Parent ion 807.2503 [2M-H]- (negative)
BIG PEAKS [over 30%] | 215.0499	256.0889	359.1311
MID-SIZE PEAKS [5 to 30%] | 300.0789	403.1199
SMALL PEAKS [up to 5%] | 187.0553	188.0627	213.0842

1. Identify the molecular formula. C22H17FN4O3
2. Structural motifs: carboxylic acid, benzene ring, pyrimidine, aryl fluoride
3. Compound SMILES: O=C(O)C1CCC(c2nc3cc(F)ccc3c3nc(=O)c(-c4ccccc4)nn23)C1
4. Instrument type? Bruker timsTOF Pro 2
5. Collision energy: 60 eV
6. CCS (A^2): 261.3
